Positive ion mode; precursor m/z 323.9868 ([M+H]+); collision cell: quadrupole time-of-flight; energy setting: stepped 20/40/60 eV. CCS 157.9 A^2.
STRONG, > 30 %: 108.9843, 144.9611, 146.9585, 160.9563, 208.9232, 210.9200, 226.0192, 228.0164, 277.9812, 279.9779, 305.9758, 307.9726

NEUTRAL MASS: 322.9786
PRECURSOR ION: C11H12Cl2NO4S+
FRAGMENTS: 305.9758 C11H10Cl2NO3S+, 277.9812 C10H10Cl2NO2S+, 208.9232 C6H3Cl2O2S+, 144.9611 C6H3Cl2+, 108.9843 C6H2Cl+
NEUTRAL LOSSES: H2O (water) to 305.9758, CH2O2 (formic acid (or H2O + CO)) to 277.9812
FORMULA: C11H11Cl2NO4S
RDBE: 6
GROUPS: carboxylic acid, sulfonamide, benzene ring, pyrrolidine, aryl chloride
SMILES: O=C(O)C1CCN(S(=O)(=O)c2c(Cl)cccc2Cl)C1
